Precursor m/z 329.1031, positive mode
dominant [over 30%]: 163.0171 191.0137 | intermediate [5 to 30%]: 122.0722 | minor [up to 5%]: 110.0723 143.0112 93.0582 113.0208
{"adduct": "[M+H]+", "candidate_formulas": "C14H13ClN8 (+2.0 ppm), C14H12F4N4O (+3.4 ppm), C11H17ClN8S (-8.3 ppm); 69 CHNOPSFCl formulas within 10 ppm", "formula": "C14H12F4N4O", "fragments": "163.0171 C7H3F4+", "smiles": "n1nc2n(c1CNC(=O)c1ccc(F)c(C(F)(F)F)c1)CCC2", "name": "4-fluoro-N-({5H,6H,7H-pyrrolo[2,1-c][1,2,4]triazol-3-yl}methyl)-3-(trifluoromethyl)benzamide", "instrument": "Bruker timsTOF Pro 2", "collision_energy": "60 eV", "ccs": "175.4"}
